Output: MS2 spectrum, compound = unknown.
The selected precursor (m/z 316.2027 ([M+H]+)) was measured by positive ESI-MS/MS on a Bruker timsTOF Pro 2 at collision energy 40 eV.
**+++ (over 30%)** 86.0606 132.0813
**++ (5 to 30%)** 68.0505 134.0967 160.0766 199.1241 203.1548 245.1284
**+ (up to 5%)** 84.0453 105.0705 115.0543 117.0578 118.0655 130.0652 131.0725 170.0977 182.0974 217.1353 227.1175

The [M+H]+ assignment implies a neutral mass of 316.2027 - 1.0073 = 315.1954 Da.
Tolerance 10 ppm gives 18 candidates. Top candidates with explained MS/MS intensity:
C18H25N3O2 +2.4 ppm, 100%
C8H23F2N9O2 +3.6 ppm, 88%
C11H22FN9O +7.3 ppm, 89%
Formula C18H25N3O2 matches the most product ion signal (+2.4 ppm, 8 rings plus double bonds).
Can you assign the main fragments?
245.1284 C14H17N2O2+, loss of pyrrolidine (C4H9N)
203.1548 C13H19N2+, loss of C5H7NO2
199.1241 C13H15N2+, loss of C5H11NO2
160.0766 C10H10NO+, loss of C8H16N2O
134.0967 C9H12N+, loss of C9H14N2O2
132.0813 C9H10N+, loss of C9H16N2O2
105.0705 C8H9+, loss of C10H17N3O2
86.0606 C4H8NO+, loss of C14H18N2O
68.0505 C4H6N+, loss of C14H20N2O2
Substructure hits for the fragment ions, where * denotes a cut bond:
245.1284 *Cc1cccc2c1CCN2C(=O)C1CC(O)CN1
203.1548 *N1CCc2c(CN3CCCC3)cccc21
199.1241 *N1CCc2c(CN3CCCC3)cccc21
160.0766 *Cc1cccc2c1CCN2C(*)=O
Annotation: O=C(C1CC(O)CN1)N1CCc2c(CN3CCCC3)cccc21, C18H25N3O2
